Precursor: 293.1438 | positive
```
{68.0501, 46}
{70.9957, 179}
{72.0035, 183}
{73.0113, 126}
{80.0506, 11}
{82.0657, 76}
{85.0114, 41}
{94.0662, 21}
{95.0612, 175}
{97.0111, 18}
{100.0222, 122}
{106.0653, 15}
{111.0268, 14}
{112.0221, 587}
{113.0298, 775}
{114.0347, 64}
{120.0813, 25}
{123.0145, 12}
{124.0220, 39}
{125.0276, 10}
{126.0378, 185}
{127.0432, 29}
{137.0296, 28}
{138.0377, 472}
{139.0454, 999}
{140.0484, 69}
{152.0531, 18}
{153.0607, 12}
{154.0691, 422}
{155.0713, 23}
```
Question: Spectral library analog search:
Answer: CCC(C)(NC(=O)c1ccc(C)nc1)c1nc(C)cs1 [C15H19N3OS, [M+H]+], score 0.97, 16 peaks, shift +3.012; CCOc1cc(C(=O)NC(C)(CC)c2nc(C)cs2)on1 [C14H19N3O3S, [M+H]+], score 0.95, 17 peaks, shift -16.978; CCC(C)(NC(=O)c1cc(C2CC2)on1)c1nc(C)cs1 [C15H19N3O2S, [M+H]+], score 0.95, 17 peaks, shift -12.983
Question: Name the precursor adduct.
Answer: [M+H]+
Question: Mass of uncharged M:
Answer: 292.1358
Question: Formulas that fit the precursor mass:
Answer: C14H20N4OS (+2.5 ppm), C13H22ClFN2O2 (+3.9 ppm), C16H18F2N2O (-7.5 ppm); 24 CHNOPSFCl formulas within 10 ppm
Question: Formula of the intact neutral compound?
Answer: C14H20N4OS
Question: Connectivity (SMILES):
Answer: CCC(C)(NC(=O)C(C)n1cccn1)c1nc(C)cs1
Question: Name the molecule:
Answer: N-[2-(4-methyl-1,3-thiazol-2-yl)butan-2-yl]-2-(1H-pyrazol-1-yl)propanamide
Question: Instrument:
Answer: Bruker timsTOF Pro 2
Question: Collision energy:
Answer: 60 eV
Question: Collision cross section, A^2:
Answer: 163.3
